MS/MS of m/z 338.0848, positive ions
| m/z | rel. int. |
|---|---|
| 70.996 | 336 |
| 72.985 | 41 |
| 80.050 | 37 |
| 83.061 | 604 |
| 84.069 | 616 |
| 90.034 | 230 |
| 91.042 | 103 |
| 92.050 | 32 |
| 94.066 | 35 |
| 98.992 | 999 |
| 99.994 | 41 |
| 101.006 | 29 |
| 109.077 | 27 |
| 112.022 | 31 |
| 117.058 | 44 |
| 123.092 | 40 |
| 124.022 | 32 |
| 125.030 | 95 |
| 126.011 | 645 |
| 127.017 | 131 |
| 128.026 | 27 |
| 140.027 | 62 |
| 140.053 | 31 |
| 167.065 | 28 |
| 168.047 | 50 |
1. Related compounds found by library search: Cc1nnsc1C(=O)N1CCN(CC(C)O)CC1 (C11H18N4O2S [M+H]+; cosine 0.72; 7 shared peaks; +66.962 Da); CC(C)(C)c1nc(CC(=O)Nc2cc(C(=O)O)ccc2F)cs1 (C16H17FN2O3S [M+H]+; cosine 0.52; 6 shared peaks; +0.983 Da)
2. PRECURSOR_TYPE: [M+H]+
3. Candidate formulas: C12H15N7OS2 (-1.3 ppm), C16H16FNO4S (-2.6 ppm), C14H16ClN5OS (+3.3 ppm), C12H15F3N3O3P (-8.3 ppm); 86 CHNOPSFCl formulas within 10 ppm
4. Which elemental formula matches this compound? C14H16ClN5OS
5. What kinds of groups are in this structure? amide, tertiary amine, pyridine, piperazine, aryl chloride
6. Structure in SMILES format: Cc1nnsc1C(=O)N1CCN(Cc2ccc(Cl)cn2)CC1
7. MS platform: Bruker timsTOF Pro 2
8. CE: 60 eV
